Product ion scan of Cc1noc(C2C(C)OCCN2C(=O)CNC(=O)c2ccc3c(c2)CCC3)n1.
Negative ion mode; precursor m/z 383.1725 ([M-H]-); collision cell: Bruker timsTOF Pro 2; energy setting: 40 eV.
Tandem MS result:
111.056 / 10.9
117.071 / 31.3
141.068 / 8.7
156.081 / 8.2
174.093 / 100.0
200.072 / 20.6
218.083 / 79.7
